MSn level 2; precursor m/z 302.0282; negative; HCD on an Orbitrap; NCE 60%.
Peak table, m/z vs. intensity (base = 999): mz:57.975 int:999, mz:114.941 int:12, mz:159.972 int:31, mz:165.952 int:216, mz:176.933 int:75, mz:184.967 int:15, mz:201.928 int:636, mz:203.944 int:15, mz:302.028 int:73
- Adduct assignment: [M-H]-
- What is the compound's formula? C12H15Cl2N3S
- SMILES: CN1CCN(C(=S)Nc2ccc(Cl)c(Cl)c2)CC1
